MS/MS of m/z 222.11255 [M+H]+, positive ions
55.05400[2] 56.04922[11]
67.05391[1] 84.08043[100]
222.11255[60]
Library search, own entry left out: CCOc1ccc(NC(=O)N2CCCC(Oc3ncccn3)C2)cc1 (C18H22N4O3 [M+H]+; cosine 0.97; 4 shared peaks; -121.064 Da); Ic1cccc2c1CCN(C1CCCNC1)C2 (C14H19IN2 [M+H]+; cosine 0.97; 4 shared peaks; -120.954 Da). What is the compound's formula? C12H15NO3. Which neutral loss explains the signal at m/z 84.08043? C7H6O3. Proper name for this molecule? 4-(4-piperidinyloxy)benzoic acid. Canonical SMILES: O=C(O)c1ccc(OC2CCNCC2)cc1. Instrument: Orbitrap ID-X. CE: 20% (normalized).
